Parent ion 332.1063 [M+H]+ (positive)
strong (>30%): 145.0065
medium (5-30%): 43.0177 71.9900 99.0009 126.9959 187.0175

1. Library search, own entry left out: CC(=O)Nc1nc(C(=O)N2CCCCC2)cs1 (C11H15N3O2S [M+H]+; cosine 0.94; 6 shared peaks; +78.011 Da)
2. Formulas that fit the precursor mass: C16H17N3O3S (-0.1 ppm), C12H21F3NO2PS (+2.3 ppm), C9H11F6N7 (+3.1 ppm), C11H17F4N3O2S (+3.8 ppm); 33 CHNOPSFCl formulas within 5 ppm
3. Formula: C16H17N3O3S
4. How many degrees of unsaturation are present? 10
5. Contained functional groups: amide, methoxy, benzene ring, thiazole
6. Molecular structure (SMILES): COc1cccc2c1N(C(=O)c1csc(NC(C)=O)n1)CCC2
7. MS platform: Orbitrap ID-X
8. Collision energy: 60% (normalized)
